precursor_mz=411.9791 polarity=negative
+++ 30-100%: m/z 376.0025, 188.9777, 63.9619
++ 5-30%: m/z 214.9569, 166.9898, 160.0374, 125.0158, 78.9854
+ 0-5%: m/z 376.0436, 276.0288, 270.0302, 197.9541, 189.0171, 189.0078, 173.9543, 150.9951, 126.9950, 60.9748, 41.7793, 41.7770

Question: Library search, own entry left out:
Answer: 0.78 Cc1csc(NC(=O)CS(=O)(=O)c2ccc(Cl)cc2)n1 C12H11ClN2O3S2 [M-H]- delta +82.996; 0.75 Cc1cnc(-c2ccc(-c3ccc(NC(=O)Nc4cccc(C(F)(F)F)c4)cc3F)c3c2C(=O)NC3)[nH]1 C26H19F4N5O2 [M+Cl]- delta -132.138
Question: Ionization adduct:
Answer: [M+Cl]-
Question: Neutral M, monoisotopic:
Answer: 377.0100
Question: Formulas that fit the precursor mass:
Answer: C15H11ClF3NO3S (-0.9 ppm), C16H9FNO7P (-1.0 ppm), C11H18ClFNO4PS2 (+2.5 ppm); 85 CHNOPSFCl formulas within 5 ppm
Question: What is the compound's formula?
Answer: C15H11ClF3NO3S
Question: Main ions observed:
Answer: 376.0025 C15H10ClF3NO3S-, 214.9569 C8H4ClO3S-, 188.9777 C7H6ClO2S-, 160.0374 C7H5F3N-, 78.9854 CH3O2S-, 63.9619 O2S-
Question: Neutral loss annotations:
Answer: ClH (hydrogen chloride) to 376.0025
Question: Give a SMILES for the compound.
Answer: O=C(CS(=O)(=O)c1ccc(Cl)cc1)Nc1ccc(C(F)(F)F)cc1
Question: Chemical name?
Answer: 2-(4-chlorobenzenesulfonyl)-N-[4-(trifluoromethyl)phenyl]acetamide
Question: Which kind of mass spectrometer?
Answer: Orbitrap ID-X
Question: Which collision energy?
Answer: stepped or merged NCE 15/20/60
